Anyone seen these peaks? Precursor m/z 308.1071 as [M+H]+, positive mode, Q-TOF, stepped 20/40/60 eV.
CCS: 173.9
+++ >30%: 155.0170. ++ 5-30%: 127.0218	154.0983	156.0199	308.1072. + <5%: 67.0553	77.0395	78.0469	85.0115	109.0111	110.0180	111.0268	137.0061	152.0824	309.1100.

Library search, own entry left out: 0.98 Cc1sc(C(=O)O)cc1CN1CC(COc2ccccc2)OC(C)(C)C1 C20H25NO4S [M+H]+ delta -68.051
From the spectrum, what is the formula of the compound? C14H17N3O3S
Determine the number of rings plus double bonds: 8
Anyone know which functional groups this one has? carboxylic acid; tertiary amine; pyrrolidine; thiophene
Any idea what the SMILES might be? Cc1nc(C2CCN(Cc3cc(C(=O)O)sc3C)C2)no1
